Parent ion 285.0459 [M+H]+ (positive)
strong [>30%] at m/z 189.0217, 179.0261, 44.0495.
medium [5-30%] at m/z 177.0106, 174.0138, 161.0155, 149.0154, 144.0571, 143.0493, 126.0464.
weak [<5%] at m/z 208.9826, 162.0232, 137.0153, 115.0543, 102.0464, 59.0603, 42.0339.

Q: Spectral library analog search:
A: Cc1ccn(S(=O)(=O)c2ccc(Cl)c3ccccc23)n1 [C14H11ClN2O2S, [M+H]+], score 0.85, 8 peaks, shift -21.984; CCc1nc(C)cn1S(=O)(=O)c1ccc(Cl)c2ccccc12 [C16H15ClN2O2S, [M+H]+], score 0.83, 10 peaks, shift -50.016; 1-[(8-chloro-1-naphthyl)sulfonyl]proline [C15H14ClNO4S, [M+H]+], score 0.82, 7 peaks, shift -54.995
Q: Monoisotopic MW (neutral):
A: 284.0386
Q: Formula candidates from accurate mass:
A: C12H13ClN2O2S (0.0 ppm), C6H12ClF3N2O5 (-0.2 ppm), C9H16O6S2 (-0.7 ppm), C8H11F3N4S2 (+3.2 ppm); 28 CHNOPSFCl formulas within 5 ppm
Q: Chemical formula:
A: C12H13ClN2O2S
Q: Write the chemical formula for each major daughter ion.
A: 161.0155 C10H6Cl+; 126.0464 C10H6+; 44.0495 C2H6N+
Q: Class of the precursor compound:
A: Benzenoids > Naphthalenes > Naphthalene sulfonic acids and derivatives
Q: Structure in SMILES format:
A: c1ccc2c(S(=O)(=O)NCCN)cccc2c1Cl
Q: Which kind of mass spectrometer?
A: Orbitrap ID-X
Q: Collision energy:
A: NCE 60
